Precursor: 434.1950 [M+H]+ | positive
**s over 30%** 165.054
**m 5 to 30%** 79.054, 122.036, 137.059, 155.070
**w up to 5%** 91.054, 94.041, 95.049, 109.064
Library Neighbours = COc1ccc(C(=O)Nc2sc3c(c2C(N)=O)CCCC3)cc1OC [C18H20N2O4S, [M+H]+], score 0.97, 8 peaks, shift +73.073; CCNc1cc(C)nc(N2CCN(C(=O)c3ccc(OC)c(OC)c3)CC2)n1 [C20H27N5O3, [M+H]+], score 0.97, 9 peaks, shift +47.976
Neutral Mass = 433.1889
Candidate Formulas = C15H29ClN9O2P (+1.6 ppm), C17H37FNO4PS2 (-1.9 ppm), C26H27NO5 (-2.8 ppm), C22H28F5NS (+3.4 ppm); 70 CHNOPSFCl formulas within 5 ppm
Formula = C26H27NO5
Diagnostic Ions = 91.054 = benzyl/tropylium
Groups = amide, methoxy, benzene ring
Smiles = COc1ccc(C(=O)N2CCc3cc(OC)c(OC)cc3C2c2ccccc2)cc1OC
Instrument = Orbitrap ID-X
Collision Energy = NCE 60
